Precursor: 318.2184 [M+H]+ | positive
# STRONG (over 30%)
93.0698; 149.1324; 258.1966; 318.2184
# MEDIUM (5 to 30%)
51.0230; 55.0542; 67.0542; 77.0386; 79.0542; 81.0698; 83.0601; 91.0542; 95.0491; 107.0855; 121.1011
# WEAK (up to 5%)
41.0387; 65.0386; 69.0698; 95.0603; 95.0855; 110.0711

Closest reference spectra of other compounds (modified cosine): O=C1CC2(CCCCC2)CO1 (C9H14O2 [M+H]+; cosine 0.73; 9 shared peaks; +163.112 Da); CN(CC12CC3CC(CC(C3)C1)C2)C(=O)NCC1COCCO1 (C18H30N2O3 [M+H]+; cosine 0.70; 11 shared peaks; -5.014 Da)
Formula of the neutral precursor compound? C18H27N3O2
Which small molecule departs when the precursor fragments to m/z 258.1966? C2H4O2
Compound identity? M2 ion channel blocker
Inferred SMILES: COC(=O)C(CC1C=NC=N1)NCC12CC3CC(CC(C3)C1)C2
Instrument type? Orbitrap ID-X, MSn scans merged into one pseudo-MS2
CE: merged NCE 20/40/45/60
